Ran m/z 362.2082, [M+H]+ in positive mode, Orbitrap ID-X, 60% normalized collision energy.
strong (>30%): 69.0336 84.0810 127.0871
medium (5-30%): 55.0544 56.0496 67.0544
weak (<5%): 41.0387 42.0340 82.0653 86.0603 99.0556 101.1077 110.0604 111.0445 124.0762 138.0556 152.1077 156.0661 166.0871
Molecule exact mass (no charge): 361.2002
Which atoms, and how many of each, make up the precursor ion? C19H28N3O4+
Which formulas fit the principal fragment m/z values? 127.0871 C6H11N2O+, 101.1077 C5H13N2+, 84.0810 C5H10N+, 82.0653 C5H8N+, 69.0336 C4H5O+, 67.0544 C5H7+, 56.0496 C3H6N+, 55.0544 C4H7+
m/z 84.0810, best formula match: C5H10N+
Mass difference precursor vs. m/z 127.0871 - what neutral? C13H17NO3
Which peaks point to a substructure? 84.0810 = tetrahydropyridinium (piperidine type)
State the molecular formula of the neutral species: C19H27N3O4
Note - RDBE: 8
functional_groups: amide, methoxy, urea, benzene ring, piperidine
Any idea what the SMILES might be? C1CC(NC(=O)C2CC2)CCN1C(=O)Nc1ccc(OC)c(OCC)c1
